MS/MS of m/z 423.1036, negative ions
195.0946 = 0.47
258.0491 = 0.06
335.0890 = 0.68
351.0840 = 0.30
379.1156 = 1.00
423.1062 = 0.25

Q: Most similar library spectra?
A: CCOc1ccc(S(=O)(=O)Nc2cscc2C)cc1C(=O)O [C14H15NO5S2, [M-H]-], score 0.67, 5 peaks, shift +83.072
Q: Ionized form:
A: [M-H]-
Q: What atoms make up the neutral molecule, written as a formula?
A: C19H21FN2O6S
Q: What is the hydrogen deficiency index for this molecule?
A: 10
Q: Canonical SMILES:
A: CCOc1ccc(S(=O)(=O)Nc2cc(F)cc(N3CCOCC3)c2)cc1C(=O)O
Q: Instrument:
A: Orbitrap ID-X
Q: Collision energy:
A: NCE 15
